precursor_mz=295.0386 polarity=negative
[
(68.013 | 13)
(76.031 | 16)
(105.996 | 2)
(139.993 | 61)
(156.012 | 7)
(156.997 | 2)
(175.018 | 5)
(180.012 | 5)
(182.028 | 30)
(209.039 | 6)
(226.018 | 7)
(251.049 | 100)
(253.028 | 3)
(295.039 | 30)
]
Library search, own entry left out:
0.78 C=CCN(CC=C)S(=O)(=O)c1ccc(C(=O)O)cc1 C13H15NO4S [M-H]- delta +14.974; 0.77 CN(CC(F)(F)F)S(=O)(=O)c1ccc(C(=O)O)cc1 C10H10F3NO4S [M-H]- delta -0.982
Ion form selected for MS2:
[M-H]-
Exact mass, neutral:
296.0467
Which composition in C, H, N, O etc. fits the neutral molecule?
C12H12N2O5S
Main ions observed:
251.049 C11H11N2O3S-, 182.028 C8H8NO2S-, 139.993 C6H4O2S-
What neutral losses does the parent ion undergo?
CO2 (carbon dioxide) to 251.049
Q: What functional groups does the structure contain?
carboxylic acid; sulfonamide; benzene ring
Proposed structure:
c1cc(C(=O)O)ccc1S(=O)(=O)NC(C)c1ccon1
Which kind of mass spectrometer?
Bruker timsTOF Pro 2
Collision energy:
20/40/60 eV combined
CCS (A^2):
175.2
